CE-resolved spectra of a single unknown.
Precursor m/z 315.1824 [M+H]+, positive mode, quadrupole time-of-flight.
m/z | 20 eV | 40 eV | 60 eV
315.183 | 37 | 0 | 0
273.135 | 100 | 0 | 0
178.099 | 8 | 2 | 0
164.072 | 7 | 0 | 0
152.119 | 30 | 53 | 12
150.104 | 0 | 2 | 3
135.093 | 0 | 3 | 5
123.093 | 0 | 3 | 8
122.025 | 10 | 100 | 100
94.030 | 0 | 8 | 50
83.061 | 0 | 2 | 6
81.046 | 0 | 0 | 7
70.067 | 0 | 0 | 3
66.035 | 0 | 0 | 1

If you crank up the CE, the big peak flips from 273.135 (C14H17N4O2+) to 122.025 (C6H4NO2+).
Q: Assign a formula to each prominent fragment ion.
273.135 C14H17N4O2+, 152.119 C8H14N3+, 122.025 C6H4NO2+, 94.030 C5H4NO+
Anyone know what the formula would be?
C17H22N4O2
Molecular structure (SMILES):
CC(C)Oc1ccc(C(=O)N2CCCC(c3ccn[nH]3)C2)cn1
Title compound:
2-(propan-2-yloxy)-5-[3-(1H-pyrazol-5-yl)piperidine-1-carbonyl]pyridine
